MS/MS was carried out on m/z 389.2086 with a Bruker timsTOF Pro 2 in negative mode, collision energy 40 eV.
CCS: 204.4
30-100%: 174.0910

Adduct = [M+HCOO]-
Candidate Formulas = C13H28N8OS (-0.8 ppm), C20H28N2O3 (+1.2 ppm), C20H28F4 (-6.7 ppm); 26 CHNOPSFCl formulas within 10 ppm
Formula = C20H28N2O3
Precursor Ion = C21H29N2O5-
Fragments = 174.0910 C11H12NO-
Smiles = CCC1(CNC(=O)Cc2cccc(N3CCCC3=O)c2)CCOCC1
